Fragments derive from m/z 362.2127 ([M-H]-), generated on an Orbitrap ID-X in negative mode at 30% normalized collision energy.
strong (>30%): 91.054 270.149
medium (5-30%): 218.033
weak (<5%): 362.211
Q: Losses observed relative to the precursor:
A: C7H8 (toluene) to 270.149
Q: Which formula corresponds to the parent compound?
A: C24H29NO2
Q: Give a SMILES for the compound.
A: CC1(C)CC(=O)C2=C(C1)NC1=C(C(=O)CC(C)(C)C1)C2Cc1ccccc1
